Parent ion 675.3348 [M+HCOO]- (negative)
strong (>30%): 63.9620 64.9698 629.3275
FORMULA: C32H47FN6O4S
FRAGMENTS: 629.3275 C32H46FN6O4S-, 64.9698 HO2S-, 63.9620 O2S-
GROUPS: amide; tertiary amine; sulfonamide; benzene ring; piperidine; pyrimidine; aryl fluoride
SMILES: S(=O)(=O)(CC)NC1CCC(CN2CCC3(CC2)CN(c2ncncc2Oc2ccc(F)cc2C(=O)N(CC)C(C)C)C3)CC1
INSTRUMENT: Orbitrap ID-X
COLLISION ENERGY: NCE 15/20/60 merged
